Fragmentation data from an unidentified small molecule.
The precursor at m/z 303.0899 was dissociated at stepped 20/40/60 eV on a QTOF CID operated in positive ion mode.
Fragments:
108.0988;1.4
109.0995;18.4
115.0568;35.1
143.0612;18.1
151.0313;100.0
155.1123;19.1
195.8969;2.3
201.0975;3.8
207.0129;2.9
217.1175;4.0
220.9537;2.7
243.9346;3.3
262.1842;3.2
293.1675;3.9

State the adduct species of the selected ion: [M+H]+. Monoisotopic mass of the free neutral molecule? 302.0822. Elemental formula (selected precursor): C16H16ClN2O2+. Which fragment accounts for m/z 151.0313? C9H8Cl+. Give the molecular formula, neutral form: C16H15ClN2O2. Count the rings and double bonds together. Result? 10. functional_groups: amide, benzene ring, aryl chloride. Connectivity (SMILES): C(=O)(NC1CCc2cc(Cl)ccc21)c1ncoc1C1CC1. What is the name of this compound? N-(5-chloro-2,3-dihydro-1H-inden-1-yl)-5-cyclopropyl-1,3-oxazole-4-carboxamide.
